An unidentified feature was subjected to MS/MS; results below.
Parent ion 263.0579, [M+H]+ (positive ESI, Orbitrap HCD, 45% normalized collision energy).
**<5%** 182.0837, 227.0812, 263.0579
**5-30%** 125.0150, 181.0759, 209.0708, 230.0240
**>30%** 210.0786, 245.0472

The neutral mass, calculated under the [M+H]+ assumption, is 263.0579 - 1.0073 = 262.0506 Da.
Of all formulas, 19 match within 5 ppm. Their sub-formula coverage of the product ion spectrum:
C12H11N2O3P -0.4 ppm, 47%
C13H11ClN2O2 -1.1 ppm, 94%
C5H13Cl2FN6O -2.2 ppm, 89%
m/z 181.0759 -> C12H9N2+ (from C13H11ClN2O2); no match within C5H13Cl2FN6O.
Chosen: C13H11ClN2O2. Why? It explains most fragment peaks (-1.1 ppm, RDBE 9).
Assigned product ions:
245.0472 C13H10ClN2O+, loss of water (H2O)
230.0240 C12H7ClN2O+, loss of CH5O
210.0786 C13H10N2O+, loss of ClH2O
209.0708 C13H9N2O+, loss of ClH3O
181.0759 C12H9N2+, loss of CH3ClO2
These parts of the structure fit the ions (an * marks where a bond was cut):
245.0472 *C(=O)c1cccnc1Nc1cccc(Cl)c1C
230.0240 *C(=O)c1cccnc1Nc1cccc(Cl)c1*
210.0786 *C(=O)c1cccnc1Nc1cccc(*)c1C
209.0708 *C(=O)c1cccnc1Nc1cccc(*)c1C
The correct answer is Clonixin, C13H11ClN2O2, SMILES Cc1c(Cl)cccc1Nc1ncccc1C(=O)O.
